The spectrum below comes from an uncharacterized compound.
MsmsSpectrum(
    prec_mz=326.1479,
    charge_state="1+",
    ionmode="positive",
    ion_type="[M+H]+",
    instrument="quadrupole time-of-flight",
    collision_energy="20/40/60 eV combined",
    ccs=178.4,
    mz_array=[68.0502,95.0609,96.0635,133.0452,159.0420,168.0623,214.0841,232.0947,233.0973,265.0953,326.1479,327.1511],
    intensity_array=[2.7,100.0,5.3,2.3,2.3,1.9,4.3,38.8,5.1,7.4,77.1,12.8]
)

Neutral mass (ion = [M+H]+): 326.1479 - 1.0073 = 325.1406 Da.
Only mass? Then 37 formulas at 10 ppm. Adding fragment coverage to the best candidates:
C11H24FN5OS2 0.0 ppm, 89%
C16H18F3N3O +1.3 ppm, 93%
C13H25ClFN3OS +4.7 ppm, 89%
C9H15F4N9 +6.1 ppm, 89%
C11H21F2N5O2S +6.8 ppm, 91%
On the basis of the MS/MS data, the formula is C16H18F3N3O (+1.3 ppm; 8 rings and double bonds).
Peak-by-peak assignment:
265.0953 C14H12F3N2+, loss of C2H7NO
232.0947 C11H13F3NO+, loss of C5H6N2
214.0841 C11H11F3N+, loss of C5H8N2O
95.0609 C5H7N2+, loss of C11H12F3NO
Fragment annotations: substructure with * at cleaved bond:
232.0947 *N1CCOC(c2cccc(C(F)(F)F)c2)C1
95.0609 *Cc1n[nH]cc1C
Annotation: Cc1c[nH]nc1CN1CCOC(c2cccc(C(F)(F)F)c2)C1, C16H18F3N3O
